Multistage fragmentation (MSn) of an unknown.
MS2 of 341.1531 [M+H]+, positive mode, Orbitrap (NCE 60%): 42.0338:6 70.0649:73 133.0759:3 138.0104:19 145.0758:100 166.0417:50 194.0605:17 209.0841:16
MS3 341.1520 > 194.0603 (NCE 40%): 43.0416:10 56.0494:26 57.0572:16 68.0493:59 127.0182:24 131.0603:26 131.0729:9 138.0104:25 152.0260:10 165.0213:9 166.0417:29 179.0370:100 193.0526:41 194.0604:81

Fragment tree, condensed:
C19H22ClN4+ -(C9H11N2)-> C10H11ClN2+
Formula: C19H21ClN4
Propose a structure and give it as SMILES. Cn1c(CN2CCN(c3cccc(Cl)c3)CC2)nc2ccccc21
